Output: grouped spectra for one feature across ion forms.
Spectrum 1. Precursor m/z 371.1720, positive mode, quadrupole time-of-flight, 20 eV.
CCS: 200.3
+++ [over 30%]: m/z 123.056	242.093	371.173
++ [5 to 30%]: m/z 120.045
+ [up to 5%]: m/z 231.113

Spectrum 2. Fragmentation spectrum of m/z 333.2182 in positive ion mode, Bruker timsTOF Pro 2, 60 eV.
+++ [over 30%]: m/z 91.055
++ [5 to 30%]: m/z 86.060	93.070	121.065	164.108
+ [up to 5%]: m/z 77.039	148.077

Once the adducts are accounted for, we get 332.2088 from 371.1720 as [M+K]+; 332.2109 from 333.2182 as [M+H]+.
1. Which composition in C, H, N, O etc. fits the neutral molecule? C19H28N2O3
2. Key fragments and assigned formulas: from the [M+K]+ precursor, 242.093 C13H17KNO+; 120.045 C7H6NO+
3. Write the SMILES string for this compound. CN(C)C(=O)COc1ccccc1CN1CCOC2(CCCC2)C1
